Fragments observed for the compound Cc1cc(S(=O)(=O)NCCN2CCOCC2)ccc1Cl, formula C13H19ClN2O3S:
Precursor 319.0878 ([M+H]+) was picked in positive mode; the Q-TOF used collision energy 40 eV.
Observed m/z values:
319.0882 -> 3 "C13H20ClN2O3S+"; 232.0199 -> 9 "C9H11ClNO2S+"; 188.9780 -> 26 "C7H6ClO2S+"; 153.0219 -> 9; 125.0157 -> 66 "C7H6Cl+"; 114.0917 -> 100 "C6H12NO+"; 100.0760 -> 36 "C5H10NO+"; 89.0385 -> 2 "C7H5+"
88.0758 -> 6 "C4H10NO+"; 86.0967 -> 4 "C5H12N+"; 84.0810 -> 11 "C5H10N+"; 70.0653 -> 20 "C4H8N+"
CCS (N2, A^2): 171.4
